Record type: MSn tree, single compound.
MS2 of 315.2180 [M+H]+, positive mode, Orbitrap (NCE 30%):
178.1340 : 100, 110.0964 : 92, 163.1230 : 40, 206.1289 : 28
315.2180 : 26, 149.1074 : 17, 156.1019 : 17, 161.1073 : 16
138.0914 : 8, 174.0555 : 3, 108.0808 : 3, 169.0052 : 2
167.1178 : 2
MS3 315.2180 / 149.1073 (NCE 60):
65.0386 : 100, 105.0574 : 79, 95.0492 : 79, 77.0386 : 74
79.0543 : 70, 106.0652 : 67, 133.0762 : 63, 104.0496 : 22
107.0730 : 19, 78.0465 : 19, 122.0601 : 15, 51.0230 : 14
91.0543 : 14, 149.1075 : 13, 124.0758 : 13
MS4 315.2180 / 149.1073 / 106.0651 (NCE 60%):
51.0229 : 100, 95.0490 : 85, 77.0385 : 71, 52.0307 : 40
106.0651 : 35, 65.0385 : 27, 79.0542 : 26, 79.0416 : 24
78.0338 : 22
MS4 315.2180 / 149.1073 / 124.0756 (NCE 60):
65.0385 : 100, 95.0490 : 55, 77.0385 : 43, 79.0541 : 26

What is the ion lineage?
C18H27N4O+, minus C9H14N2O gives C9H13N2+, minus C2H5N gives C7H8N+
FORMULA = C18H26N4O
SMILES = CN(C)c1nccc2c1CN(C(=O)C13CCCC1NCC3)CC2
